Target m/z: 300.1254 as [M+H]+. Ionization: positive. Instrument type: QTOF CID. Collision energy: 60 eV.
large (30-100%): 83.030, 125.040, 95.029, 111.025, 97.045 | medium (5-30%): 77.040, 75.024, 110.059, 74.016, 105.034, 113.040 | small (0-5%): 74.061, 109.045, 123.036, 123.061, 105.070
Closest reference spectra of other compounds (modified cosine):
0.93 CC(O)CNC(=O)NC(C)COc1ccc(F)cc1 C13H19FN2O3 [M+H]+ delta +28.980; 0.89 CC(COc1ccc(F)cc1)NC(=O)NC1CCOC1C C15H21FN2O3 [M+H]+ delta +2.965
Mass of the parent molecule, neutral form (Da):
299.1169
Formulas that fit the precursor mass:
C9H22ClN5O2S (-0.5 ppm), C15H22FNS2 (+1.2 ppm), C10H14F5N5 (+4.0 ppm), C14H18FNO5 (+4.1 ppm), C11H22FNO5S (-7.2 ppm); 28 CHNOPSFCl formulas within 10 ppm
Formula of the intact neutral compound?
C14H18FNO5
Annotate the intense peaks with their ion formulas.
125.040 C7H6FO+; 113.040 C6H6FO+; 111.025 C6H4FO+; 110.059 C6H8NO+; 97.045 C6H6F+; 95.029 C6H4F+; 83.030 C5H4F+; 74.061 C3H8NO+
Are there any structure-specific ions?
109.045 = fluorobenzyl
Structural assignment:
CCC(Oc1ccccc1F)C(=O)NC(C(=O)O)C(C)O
Compound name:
(2S,3R)-2-[2-(2-fluorophenoxy)butanamido]-3-hydroxybutanoic acid
